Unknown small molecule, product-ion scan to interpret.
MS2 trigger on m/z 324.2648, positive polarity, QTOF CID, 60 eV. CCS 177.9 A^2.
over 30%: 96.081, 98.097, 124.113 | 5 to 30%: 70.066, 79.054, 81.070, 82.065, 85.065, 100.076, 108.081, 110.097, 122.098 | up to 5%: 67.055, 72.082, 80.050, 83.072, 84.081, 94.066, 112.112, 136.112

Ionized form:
[M+H]+
Assigned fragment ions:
124.113 C8H14N+; 100.076 C5H10NO+; 98.097 C6H12N+; 96.081 C6H10N+; 70.066 C4H8N+
From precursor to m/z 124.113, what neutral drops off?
C10H20N2O2
Do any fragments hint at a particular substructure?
100.076 = methylene-morpholinium; 70.066 = pyrrolinium (proline/pyrrolidine immonium)
Neutral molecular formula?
C18H33N3O2
From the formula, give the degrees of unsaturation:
4
Elucidated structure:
C1C(NCC2(CO)COCC3(CCC3)N2C)CCN2CCCC12
